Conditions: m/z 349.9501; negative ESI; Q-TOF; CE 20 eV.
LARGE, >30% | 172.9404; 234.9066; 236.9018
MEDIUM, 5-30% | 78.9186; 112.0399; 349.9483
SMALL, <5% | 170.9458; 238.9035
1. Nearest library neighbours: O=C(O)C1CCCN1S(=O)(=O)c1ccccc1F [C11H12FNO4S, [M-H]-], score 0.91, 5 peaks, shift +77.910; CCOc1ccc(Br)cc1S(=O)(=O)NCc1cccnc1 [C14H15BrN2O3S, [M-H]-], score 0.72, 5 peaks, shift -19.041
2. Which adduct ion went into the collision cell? [M-H]-
3. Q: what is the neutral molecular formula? C11H11BrFNO4S
4. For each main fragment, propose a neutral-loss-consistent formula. 172.9404 C6H3BrF-; 112.0399 C5H6NO2-; 78.9186 Br-
5. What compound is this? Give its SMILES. S(=O)(=O)(c1cccc(Br)c1F)N1CCCC1C(=O)O
